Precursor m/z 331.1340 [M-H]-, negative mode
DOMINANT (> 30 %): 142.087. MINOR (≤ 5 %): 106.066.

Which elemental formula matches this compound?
C14H24N2O5S
What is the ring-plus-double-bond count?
4
SMILES:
CC1CC(C(=O)O)CN(C(=O)NCC2CCCCS2(=O)=O)C1
Which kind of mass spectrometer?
Bruker timsTOF Pro 2
CE:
60 eV
CCS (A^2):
173.5
